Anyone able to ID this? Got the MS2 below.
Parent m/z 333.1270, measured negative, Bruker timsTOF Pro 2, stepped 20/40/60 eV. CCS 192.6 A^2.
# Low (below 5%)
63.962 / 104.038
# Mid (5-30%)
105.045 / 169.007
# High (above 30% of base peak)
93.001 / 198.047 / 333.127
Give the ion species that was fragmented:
[M-H]-
Monoisotopic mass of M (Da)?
334.1351
Molecular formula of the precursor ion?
C17H21N2O3S-
Give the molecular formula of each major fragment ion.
198.047 C8H10N2O2S-, 169.007 C6H5N2O2S-, 105.045 C6H5N2-, 93.001 C2H5O2S-
What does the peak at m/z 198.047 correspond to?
C8H10N2O2S-
Neutral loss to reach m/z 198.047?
C9H11O
What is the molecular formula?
C17H22N2O3S
What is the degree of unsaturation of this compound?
8
Functional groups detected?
methoxy; aniline nitrogen; sulfonamide; benzene ring
What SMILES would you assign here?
CCS(=O)(=O)Nc1ccc(NCc2ccc(C)c(OC)c2)cc1
Name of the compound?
N-(4-{[(3-methoxy-4-methylphenyl)methyl]amino}phenyl)ethane-1-sulfonamide
